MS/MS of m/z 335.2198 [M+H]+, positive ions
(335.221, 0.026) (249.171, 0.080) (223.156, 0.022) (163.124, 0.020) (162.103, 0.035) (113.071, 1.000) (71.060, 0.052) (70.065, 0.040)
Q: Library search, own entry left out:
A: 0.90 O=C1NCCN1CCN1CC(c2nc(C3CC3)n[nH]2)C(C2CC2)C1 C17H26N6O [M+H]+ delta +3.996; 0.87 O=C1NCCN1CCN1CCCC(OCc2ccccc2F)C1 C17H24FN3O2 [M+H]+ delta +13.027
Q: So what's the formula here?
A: C16H26N6O2
Q: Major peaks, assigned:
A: 249.171 C13H21N4O+; 113.071 C5H9N2O+; 71.060 C3H7N2+
Q: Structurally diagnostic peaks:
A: 70.065 = pyrrolinium (proline/pyrrolidine immonium)
Q: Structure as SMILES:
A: COCc1n[nH]c(C2CN(CCN3CCNC3=O)CC2C2CC2)n1
Q: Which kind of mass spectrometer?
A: Bruker timsTOF Pro 2
Q: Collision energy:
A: 40 eV
Q: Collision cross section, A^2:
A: 183.9
